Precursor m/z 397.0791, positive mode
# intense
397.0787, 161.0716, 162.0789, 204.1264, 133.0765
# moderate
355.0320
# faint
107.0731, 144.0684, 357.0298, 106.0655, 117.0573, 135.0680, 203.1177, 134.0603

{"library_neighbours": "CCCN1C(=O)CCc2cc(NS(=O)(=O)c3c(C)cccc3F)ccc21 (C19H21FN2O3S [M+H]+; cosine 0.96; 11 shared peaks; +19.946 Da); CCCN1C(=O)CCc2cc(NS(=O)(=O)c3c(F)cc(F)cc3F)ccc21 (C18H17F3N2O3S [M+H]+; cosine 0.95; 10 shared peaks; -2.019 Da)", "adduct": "[M+H]+", "formula": "C18H18ClFN2O3S", "smiles": "CCCN1C(=O)CCc2cc(NS(=O)(=O)c3cc(F)ccc3Cl)ccc21", "instrument": "Bruker timsTOF Pro 2", "collision_energy": "20/40/60 eV combined", "ccs": "192.1"}
